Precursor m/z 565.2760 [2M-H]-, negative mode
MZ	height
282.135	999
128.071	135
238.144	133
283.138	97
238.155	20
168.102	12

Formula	C14H21NO5
Precursor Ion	C28H41N2O10-
Fragments	282.135 C14H20NO5-, 238.144 C13H20NO3-, 128.071 C6H10NO2-
Rdbe	5
Smiles	O=C(COCC1CC1)N1CC2COCCC2(C(=O)O)C1
Instrument	Bruker timsTOF Pro 2
Collision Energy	20/40/60 eV combined
Ccs	236.1
